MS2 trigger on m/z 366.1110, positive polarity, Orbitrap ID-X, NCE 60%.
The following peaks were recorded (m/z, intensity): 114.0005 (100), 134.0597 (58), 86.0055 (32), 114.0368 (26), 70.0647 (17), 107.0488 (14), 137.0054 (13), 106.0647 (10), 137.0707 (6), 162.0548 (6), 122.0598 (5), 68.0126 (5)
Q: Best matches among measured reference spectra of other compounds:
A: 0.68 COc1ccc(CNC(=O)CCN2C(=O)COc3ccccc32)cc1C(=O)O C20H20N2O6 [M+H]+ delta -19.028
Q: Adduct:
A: [M+H]+
Q: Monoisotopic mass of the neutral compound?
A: 365.1045
Q: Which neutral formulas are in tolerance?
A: C16H19N3O5S (-2.2 ppm), C10H18F3N3O8 (-2.4 ppm), C24H15NO3 (-4.0 ppm), C9H25ClN5O4PS (-4.4 ppm); 55 CHNOPSFCl formulas within 5 ppm
Q: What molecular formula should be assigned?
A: C16H19N3O5S
Q: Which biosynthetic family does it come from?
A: Amino acids and Peptides; β-lactams; Penicillins
Q: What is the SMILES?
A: CC1(C)SC2C(NC(=O)C(N)c3ccc(O)cc3)C(=O)N2C1C(=O)O
Q: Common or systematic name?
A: amoxicillin
